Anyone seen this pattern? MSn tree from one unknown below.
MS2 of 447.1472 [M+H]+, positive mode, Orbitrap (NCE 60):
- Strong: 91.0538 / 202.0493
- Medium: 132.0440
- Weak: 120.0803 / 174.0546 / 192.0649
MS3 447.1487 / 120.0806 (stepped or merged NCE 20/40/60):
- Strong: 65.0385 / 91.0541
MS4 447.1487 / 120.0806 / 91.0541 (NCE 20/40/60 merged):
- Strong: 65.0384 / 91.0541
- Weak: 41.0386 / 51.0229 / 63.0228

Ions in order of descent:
C24H23N4O3S+, minus C16H13N3O3S gives C8H10N+, minus CH3N gives C7H7+
Q: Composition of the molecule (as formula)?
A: C24H22N4O3S
Q: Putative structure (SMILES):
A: O=C(Nc1nc2c(s1)CN(Cc1ccccc1)CC2)c1cccc(N2C(=O)CCC2=O)c1
